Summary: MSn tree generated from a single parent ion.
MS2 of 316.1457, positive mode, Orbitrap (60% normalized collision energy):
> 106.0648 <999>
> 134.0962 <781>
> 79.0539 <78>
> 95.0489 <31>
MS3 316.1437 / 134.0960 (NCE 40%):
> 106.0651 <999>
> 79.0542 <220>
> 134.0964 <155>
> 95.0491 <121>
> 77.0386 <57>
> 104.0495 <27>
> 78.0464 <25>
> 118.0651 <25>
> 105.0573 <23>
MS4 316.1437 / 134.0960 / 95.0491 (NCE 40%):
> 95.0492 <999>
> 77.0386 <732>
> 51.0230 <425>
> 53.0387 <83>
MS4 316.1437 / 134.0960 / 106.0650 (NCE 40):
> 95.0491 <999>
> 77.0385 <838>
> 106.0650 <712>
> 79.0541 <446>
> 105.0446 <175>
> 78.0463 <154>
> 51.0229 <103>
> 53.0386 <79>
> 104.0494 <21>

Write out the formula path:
C17H19FN3O2+, minus C8H7FN2O2 gives C9H12N+, minus C2H4 gives C7H8N+
1. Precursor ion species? [M+H]+
2. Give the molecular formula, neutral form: C17H18FN3O2
3. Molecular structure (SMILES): CCN(CC(=O)Nc1ccc(F)c(C(N)=O)c1)c1ccccc1
4. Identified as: 5-{2-[ethyl(phenyl)amino]acetamido}-2-fluorobenzamide
